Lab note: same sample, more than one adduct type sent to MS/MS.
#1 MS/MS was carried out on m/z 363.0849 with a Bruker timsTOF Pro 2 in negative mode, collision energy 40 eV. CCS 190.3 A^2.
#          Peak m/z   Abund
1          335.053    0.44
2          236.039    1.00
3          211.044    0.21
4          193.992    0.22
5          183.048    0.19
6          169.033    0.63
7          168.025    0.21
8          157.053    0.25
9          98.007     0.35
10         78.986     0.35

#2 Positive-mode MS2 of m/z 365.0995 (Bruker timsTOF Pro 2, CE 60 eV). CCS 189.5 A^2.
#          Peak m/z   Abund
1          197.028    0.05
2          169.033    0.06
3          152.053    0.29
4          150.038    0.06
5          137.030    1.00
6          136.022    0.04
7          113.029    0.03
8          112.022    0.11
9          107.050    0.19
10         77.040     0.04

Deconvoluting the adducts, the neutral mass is 364.0922 from 363.0849 as [M-H]-; 364.0922 from 365.0995 as [M+H]+.
FORMULA: C17H20N2O3S2
FRAGMENTS: from the [M+H]+ precursor, 169.033 C8H9O2S+, 152.053 C8H10NS+, 150.038 C8H8NS+, 137.030 C7H7NS+, 112.022 C5H6NS+
SMILES: c1c(S(C)(=O)=O)ccc(C)c1C(=O)NC1(c2nc(C)cs2)CCC1
NAME: 5-methanesulfonyl-2-methyl-N-[1-(4-methyl-1,3-thiazol-2-yl)cyclobutyl]benzamide
